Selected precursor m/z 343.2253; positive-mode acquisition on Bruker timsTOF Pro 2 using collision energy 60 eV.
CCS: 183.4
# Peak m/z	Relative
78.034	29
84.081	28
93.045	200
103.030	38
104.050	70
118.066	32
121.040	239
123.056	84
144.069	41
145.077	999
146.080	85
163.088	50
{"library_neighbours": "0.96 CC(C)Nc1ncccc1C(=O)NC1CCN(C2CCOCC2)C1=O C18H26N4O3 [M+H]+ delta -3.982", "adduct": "[M+H]+", "neutral_mass": "342.2168", "formula": "C18H26N6O", "fragments": "145.077 C9H9N2+; 121.040 C6H5N2O+; 93.045 C5H5N2+", "diagnostic_ions": "84.081 = tetrahydropyridinium (piperidine type)", "rdbe": "9", "smiles": "Cc1nc(C)n(C2CCCN(C(=O)c3cccnc3NC(C)C)C2)n1"}
